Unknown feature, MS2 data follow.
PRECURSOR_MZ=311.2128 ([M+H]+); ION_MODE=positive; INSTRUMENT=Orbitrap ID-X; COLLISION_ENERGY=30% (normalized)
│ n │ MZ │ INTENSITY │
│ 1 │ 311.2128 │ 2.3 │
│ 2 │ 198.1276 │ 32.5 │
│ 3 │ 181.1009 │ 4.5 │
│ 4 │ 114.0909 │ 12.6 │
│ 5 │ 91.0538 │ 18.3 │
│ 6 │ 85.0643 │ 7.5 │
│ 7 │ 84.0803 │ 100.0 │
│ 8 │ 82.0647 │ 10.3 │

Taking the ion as [M+H]+, the neutral mass is 311.2128 - 1.0073 = 310.2055 Da.
Candidates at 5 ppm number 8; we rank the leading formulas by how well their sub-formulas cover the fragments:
C20H26N2O +3.3 ppm, 100%
C10H24F2N8O +4.5 ppm, 90%
C17H27FN2O2 -0.4 ppm, 80%
C14H28F2N2O3 -4.1 ppm, 65%
C10H27FN8S -2.6 ppm, 59%
Note: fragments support C20H26N2O best. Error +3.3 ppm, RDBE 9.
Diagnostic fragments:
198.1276 C14H16N+, loss of C6H11NO
181.1009 C14H13+, loss of C6H14N2O
114.0909 C6H12NO+, loss of C14H15N
91.0538 C7H7+, loss of C13H20N2O; benzyl/tropylium
85.0643 C5H9O+, loss of C15H18N2
84.0803 C5H10N+, loss of C15H17NO; tetrahydropyridinium (piperidine type)
82.0647 C5H8N+, loss of C15H19NO
Substructure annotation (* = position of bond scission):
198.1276 *N(Cc1ccccc1)Cc1ccccc1
114.0909 *C1CCNCC1OC
84.0803 *C1CCNCC1*
82.0647 *C1CCNCC1*
Structure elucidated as COC1CNCCC1N(Cc1ccccc1)Cc1ccccc1; its formula is C20H26N2O.
